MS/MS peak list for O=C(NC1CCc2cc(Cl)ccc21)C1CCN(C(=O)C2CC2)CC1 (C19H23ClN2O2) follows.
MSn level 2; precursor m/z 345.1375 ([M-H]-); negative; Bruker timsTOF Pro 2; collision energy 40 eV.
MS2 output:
149.0161 : 100
84.0451 : 51
152.1076 : 34
195.1151 : 10
260.0817 : 4
164.0269 : 2
Ion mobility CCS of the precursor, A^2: 190.0
